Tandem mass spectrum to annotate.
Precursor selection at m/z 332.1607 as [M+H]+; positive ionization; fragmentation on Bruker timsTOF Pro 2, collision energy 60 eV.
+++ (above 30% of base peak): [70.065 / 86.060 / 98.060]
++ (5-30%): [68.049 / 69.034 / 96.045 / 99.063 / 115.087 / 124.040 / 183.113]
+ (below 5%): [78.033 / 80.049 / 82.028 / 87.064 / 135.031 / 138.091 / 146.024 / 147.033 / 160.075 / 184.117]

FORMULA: C17H21N3O4
GROUPS: amide; methoxy; nitrile; benzene ring; pyrrolidine
SMILES: COc1cc(C#N)ccc1OCCCC(=O)N1CCC(C(N)=O)C1
NAME: 1-[4-(4-cyano-2-methoxyphenoxy)butanoyl]pyrrolidine-3-carboxamide
